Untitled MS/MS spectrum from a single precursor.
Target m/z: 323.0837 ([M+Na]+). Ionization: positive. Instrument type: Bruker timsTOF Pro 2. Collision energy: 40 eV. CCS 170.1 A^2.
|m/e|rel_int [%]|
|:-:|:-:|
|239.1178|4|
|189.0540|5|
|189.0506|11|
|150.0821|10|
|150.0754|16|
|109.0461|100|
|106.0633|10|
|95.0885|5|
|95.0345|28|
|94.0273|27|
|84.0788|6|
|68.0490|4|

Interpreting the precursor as [M+Na]+ gives M = 323.0837 - 22.9892, i.e. 300.0945 Da.
Taking C13H17FN2O3S from the 50 candidates at 10 ppm (+0.3 ppm error, RDBE 6).
Annotated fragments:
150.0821 C5H14N2OS+, loss of C8H3FNaO2
109.0461 C7H6F+, loss of C6H11N2NaO3S; fluorobenzyl
106.0633 C5H9NNa+, loss of C8H8FNO3S
94.0273 C3H5NNaO+, loss of C10H12FNO2S
84.0788 C5H10N+, loss of C8H7FNNaO3S; tetrahydropyridinium (piperidine type)
Parts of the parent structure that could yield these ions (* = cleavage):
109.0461 *Cc1ccc(F)cc1
106.0633 *C1CCCN(*)C1
84.0788 *C1CCCN(*)C1
Here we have 1-[(4-fluorophenyl)methanesulfonyl]piperidine-3-carboxamide, C13H17FN2O3S, whose SMILES is NC(=O)C1CCCN(S(=O)(=O)Cc2ccc(F)cc2)C1.
